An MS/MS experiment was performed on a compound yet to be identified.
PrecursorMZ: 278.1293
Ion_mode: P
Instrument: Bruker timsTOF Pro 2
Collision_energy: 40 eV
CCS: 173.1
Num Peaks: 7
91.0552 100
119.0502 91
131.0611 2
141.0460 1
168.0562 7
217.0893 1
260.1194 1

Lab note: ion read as [M+H]+, so M = 278.1293 - 1.0073 = 277.1220 Da.
Exam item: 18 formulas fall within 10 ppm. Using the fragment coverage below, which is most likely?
C17H15N3O +1.8 ppm, 100%
C7H13F2N9O +3.3 ppm, 100%
C15H20NO2P -4.1 ppm, 99%
C7H16FN9S -4.8 ppm, 99%
Rather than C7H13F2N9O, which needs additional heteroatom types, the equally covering C17H15N3O is selected (+1.8 ppm, RDBE 12).
Working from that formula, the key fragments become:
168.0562 C10H6N3+, loss of C7H10O
119.0502 C8H7O+, loss of C9H9N3
91.0552 C7H7+, loss of C10H9N3O
Fragment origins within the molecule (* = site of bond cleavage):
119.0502 *C(=O)c1cccc(C)c1
91.0552 *c1cccc(C)c1
Verdict: Cc1cccc(C(=O)Nc2c[nH]nc2-c2ccccc2)c1 (formula C17H15N3O).
